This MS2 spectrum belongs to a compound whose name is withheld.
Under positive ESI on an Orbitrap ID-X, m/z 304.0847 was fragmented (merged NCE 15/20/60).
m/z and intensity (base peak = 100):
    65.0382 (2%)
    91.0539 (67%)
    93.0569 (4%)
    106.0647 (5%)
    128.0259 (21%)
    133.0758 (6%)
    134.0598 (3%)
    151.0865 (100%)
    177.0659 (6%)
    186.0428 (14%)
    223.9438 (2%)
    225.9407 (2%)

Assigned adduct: [M+H]+. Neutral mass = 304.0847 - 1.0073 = 303.0774 Da.
22 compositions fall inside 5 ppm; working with C15H14ClN3O2 (-0.1 ppm; RDBE 10).
Which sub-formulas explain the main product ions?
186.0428 C7H9ClN3O+, loss of C8H6O
177.0659 C9H9N2O2+, loss of C6H6ClN
151.0865 C8H11N2O+, loss of C7H4ClNO
133.0758 C8H9N2+, loss of C7H6ClNO2
128.0259 C6H7ClN+, loss of C9H8N2O2
106.0647 C7H8N+, loss of C8H7ClN2O2
91.0539 C7H7+, loss of C8H8ClN3O2; benzyl/tropylium
Output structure c1ccc(NC(=O)NNC(=O)Cc2ccccc2)cc1Cl, formula C15H14ClN3O2.
